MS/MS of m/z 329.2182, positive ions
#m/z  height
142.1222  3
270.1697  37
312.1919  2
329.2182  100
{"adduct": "[M+H]+", "neutral_mass": "328.2111", "candidate_formulas": "C13H30F2N4OS (+0.3 ppm), C15H28N4O4 (-0.4 ppm), C16H29FN4S (+3.7 ppm), C16H24N8 (-4.5 ppm); 8 CHNOPSFCl formulas within 5 ppm", "formula": "C15H28N4O4", "precursor_ion": "C15H29N4O4+", "rdbe": "4", "class": "Amino acids, peptides, and analogues", "smiles": "CCC(CC)C(NC(C)=O)C1C(N=C(N)N)CC(C(=O)O)C1O", "name": "Peramivir", "instrument": "Orbitrap ID-X", "collision_energy": "NCE 20%"}
